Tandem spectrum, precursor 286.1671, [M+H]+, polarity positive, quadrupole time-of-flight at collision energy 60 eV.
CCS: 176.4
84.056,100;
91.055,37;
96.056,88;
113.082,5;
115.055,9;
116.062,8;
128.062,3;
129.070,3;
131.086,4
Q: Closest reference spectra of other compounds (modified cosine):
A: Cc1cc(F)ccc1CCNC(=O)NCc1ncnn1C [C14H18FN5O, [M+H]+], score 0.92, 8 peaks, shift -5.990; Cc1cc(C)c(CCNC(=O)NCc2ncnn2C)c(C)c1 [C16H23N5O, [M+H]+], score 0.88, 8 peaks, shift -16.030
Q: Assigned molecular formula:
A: C15H19N5O
Q: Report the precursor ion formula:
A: C15H20N5O+
Q: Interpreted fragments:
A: 116.062 C9H8+, 115.055 C9H7+, 96.056 C4H6N3+, 91.055 C7H7+, 84.056 C3H6N3+
Q: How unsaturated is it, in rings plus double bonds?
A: 9
Q: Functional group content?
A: urea, benzene ring
Q: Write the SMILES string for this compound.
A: Cn1ncnc1CNC(=O)NC1CC(c2ccccc2)C1
